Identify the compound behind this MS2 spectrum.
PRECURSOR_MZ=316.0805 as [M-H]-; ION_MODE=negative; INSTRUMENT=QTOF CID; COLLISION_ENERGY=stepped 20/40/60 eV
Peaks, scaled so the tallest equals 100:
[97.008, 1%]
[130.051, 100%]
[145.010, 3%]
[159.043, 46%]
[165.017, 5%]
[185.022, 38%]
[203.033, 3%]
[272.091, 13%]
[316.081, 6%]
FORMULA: C14H14F3NO4
GROUPS: carboxylic acid, amide, benzene ring, morpholine, trifluoromethyl
SMILES: C(C(=O)N1CCOCC1C(=O)O)c1cccc(C(F)(F)F)c1
NAME: 4-{2-[3-(trifluoromethyl)phenyl]acetyl}morpholine-3-carboxylic acid
